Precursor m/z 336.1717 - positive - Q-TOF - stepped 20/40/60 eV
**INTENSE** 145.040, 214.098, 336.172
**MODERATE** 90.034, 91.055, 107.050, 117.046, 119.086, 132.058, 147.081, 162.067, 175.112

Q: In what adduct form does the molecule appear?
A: [M+H]+
Q: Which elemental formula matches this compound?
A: C20H21N3O2
Q: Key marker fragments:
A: 91.055 = benzyl/tropylium
Q: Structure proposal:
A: CCOc1ccc(C2CCCN2C(=O)c2cn3ccccc3n2)cc1
